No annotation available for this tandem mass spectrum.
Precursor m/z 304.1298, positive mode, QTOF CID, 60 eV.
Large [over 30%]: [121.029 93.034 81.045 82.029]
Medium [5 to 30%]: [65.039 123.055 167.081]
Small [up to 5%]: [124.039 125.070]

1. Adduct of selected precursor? [M+H]+
2. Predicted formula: C15H17N3O4
3. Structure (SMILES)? C(CNC(=O)c1ccccc1O)NC(=O)c1c(C)noc1C
